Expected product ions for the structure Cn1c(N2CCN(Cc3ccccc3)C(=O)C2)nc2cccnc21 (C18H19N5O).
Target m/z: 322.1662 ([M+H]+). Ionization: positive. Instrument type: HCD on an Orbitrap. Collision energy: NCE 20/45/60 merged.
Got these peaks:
MAJOR (> 30 %): 91.054, 322.166
MODERATE (5–30 %): 134.096, 161.082, 175.098, 189.077
MINOR (≤ 5 %): 65.038, 146.096
